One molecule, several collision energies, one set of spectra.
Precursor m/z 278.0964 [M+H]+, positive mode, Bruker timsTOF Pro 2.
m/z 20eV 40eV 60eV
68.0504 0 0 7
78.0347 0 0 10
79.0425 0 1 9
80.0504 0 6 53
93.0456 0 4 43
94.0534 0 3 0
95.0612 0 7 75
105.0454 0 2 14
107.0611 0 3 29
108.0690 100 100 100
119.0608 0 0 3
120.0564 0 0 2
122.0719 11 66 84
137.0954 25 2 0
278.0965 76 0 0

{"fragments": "122.0719 C6H8N3+; 108.0690 C6H8N2+; 107.0611 C6H7N2+; 105.0454 C6H5N2+; 95.0612 C5H7N2+; 93.0456 C5H5N2+; 80.0504 C5H6N+; 78.0347 C5H4N+", "formula": "C13H15N3O2S", "smiles": "CN(C)c1ccncc1NS(=O)(=O)c1ccccc1", "name": "N-[4-(dimethylamino)pyridin-3-yl]benzenesulfonamide"}
